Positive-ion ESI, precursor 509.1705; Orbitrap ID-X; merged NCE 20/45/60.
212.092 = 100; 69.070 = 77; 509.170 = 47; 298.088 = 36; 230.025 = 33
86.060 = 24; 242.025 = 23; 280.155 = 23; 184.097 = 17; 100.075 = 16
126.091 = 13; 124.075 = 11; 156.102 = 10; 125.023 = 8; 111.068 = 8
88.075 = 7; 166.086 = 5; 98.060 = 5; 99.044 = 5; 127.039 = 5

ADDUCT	[M+H]+
NEUTRAL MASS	508.1644
CANDIDATE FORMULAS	C26H28F4N2S2 (+0.4 ppm), C25H27F3N2O4S (-2.2 ppm), C14H24F4N8O8 (-4.1 ppm); 215 CHNOPSFCl formulas within 5 ppm
FORMULA	C25H27F3N2O4S
SMILES	O=c1cc(CN2CCOCC2)occ1OCCCCCSc1ccnc2cc(C(F)(F)F)ccc12
